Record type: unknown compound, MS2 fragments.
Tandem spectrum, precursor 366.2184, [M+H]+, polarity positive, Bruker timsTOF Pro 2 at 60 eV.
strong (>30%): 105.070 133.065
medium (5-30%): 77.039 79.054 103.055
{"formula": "C22H27N3O2", "smiles": "Cc1cc(C)cc(C(=O)N2CCCC(C(=O)NC(C)c3ccncc3)C2)c1"}
